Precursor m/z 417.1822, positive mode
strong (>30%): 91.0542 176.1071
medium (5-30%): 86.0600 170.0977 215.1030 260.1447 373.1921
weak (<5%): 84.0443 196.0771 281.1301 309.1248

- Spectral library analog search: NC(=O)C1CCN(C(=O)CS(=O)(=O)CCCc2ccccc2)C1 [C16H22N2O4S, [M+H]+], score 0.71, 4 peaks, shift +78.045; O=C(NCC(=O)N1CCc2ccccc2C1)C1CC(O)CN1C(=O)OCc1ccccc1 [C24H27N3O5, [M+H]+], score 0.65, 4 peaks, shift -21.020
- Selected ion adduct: [M+H]+
- Candidate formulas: C22H25FN2O5 (+0.4 ppm), C18H30ClN4O3P (+1.2 ppm), C18H38ClO2PS2 (+2.4 ppm), C22H28ClF3O2 (+4.6 ppm); 68 CHNOPSFCl formulas within 5 ppm
- Which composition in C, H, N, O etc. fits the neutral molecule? C22H25FN2O5
- Rings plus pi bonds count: 11
- Any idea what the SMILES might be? CN(CCOc1ccccc1F)C(=O)C1CC(O)CN1C(=O)OCc1ccccc1
- Which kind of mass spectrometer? Orbitrap ID-X
- Which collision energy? 20% (normalized)
